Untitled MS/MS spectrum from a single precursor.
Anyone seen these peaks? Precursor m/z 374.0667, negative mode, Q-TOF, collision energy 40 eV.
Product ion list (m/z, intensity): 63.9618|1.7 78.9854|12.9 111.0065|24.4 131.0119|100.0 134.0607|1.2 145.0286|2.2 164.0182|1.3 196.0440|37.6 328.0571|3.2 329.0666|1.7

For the [M+HCOO]- case the neutral comes to 374.0667 - 44.9982 = 329.0685 Da.
Accurate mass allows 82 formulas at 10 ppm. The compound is C15H14F3NO2S (-3.8 ppm, 8 rings plus double bonds).
Annotated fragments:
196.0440 C9H10NO2S-, loss of C7H5F3O2
131.0119 C6H2F3-, loss of C10H13NO4S
78.9854 CH3O2S-, loss of C15H12F3NO2
The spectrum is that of 3-methanesulfonyl-4-methyl-N-[(3,4,5-trifluorophenyl)methyl]aniline, C15H14F3NO2S, SMILES Cc1ccc(NCc2cc(F)c(F)c(F)c2)cc1S(C)(=O)=O.
